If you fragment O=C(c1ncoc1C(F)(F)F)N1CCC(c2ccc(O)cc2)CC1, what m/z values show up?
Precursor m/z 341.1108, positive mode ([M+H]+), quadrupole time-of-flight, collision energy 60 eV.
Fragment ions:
mz,intensity,formula
77.039,93,C6H5+
86.004,100,
105.071,199,
107.050,178,
113.999,573,
133.066,107,
136.001,222,C4HF3NO+
163.996,999,C5HF3NO2+
Collision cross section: 175.4
